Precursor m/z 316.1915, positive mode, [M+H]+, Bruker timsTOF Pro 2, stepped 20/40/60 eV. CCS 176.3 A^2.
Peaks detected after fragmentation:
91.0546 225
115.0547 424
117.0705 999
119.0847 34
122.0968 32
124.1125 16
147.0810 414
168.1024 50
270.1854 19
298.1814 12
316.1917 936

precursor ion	C19H26NO3+
diagnostic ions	91.0546 = benzyl/tropylium
formula	C19H25NO3
groups	carboxylic acid; tertiary amine; benzene ring; pyrrolidine
name	rac-(3aR,7aR)-2-[(3,4-dihydro-1H-2-benzopyran-5-yl)methyl]-octahydro-1H-isoindole-3a-carboxylic acid
smiles	O=C(O)C12CCCCC1CN(Cc1cccc3c1CCOC3)C2
